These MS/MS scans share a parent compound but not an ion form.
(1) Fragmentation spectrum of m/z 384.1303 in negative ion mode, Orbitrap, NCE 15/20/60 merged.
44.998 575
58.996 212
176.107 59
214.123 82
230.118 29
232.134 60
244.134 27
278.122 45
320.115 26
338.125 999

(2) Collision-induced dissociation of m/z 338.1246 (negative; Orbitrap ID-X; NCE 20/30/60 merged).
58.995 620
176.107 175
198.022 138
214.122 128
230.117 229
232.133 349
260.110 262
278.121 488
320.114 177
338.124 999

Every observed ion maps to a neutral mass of 339.1321 from 384.1303 as [M+HCOO]-, 339.1319 from 338.1246 as [M-H]-.
Formula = C17H25NO2S2
Fragments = from the [M+HCOO]- precursor, 338.125 C17H24NO2S2-, 232.134 C14H18NO2-, 214.123 C14H16NO-, 176.107 C11H14NO-, 58.996 C2H3S-
Smiles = CC(C)(C)c1ccc(C(=O)NCC2(O)CSCCSC2)cc1
Name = 4-Tert-butyl-N-[(6-hydroxy-1,4-dithiepan-6-yl)methyl]benzamide
